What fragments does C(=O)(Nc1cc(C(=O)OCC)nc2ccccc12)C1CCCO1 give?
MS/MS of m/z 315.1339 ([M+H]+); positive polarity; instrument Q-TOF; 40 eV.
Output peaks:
(71.049;22)(C4H7O+) (116.050;190) (143.061;999)(C9H7N2+) (144.045;80)(C9H6NO+) (161.071;50)(C9H9N2O+) (169.041;21)(C10H5N2O+) (171.056;279)(C10H7N2O+) (185.072;24)(C11H9N2O+) (189.067;383)(C10H9N2O2+) (195.093;62)(C13H11N2+) (197.071;62)(C12H9N2O+) (211.087;100)(C13H11N2O+) (217.098;190)(C12H13N2O2+) (223.087;547)(C14H11N2O+) (241.098;289)(C14H13N2O2+) (259.108;21)(C14H15N2O3+)
